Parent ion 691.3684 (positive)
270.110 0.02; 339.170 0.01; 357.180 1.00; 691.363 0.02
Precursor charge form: [2M+Na]+. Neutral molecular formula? C18H26N2O4. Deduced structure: CN(C)C(=O)CC1(O)CCCN(Cc2ccc3c(c2)OCCO3)C1. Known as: 2-{1-[(2,3-dihydro-1,4-benzodioxin-6-yl)methyl]-3-hydroxypiperidin-3-yl}-N,N-dimethylacetamide. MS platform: Bruker timsTOF Pro 2. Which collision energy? 20/40/60 eV combined. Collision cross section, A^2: 251.9.
